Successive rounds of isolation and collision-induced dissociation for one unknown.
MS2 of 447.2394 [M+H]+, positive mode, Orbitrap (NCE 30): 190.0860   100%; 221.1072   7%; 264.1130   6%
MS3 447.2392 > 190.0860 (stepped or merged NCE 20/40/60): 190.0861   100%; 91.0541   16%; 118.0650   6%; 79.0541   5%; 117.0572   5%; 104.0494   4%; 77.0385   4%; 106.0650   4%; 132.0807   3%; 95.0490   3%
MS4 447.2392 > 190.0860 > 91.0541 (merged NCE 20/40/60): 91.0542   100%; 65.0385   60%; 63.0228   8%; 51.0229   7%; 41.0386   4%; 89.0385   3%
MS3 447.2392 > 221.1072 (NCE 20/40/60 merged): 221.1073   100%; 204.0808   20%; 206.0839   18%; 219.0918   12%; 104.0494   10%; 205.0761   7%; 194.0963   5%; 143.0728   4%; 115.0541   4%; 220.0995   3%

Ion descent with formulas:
C26H31N4O3+ -(C15H19N3O)-> C11H12NO2+
C26H31N4O3+ -(C11H18N2O3)-> C15H13N2+
Anyone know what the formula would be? C26H30N4O3
2D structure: Cc1nc2ccccc2c(=O)n1CC1CCN(C(=O)c2ccc(N3CCOCC3)cc2)CC1
